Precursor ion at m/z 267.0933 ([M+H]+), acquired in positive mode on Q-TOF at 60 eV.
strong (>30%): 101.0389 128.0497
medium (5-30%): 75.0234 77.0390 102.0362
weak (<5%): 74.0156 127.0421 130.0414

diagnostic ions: 77.0390 = phenyl
formula: C16H11FN2O
smiles: O=C(Nc1ccc(F)cc1)c1nccc2ccccc12
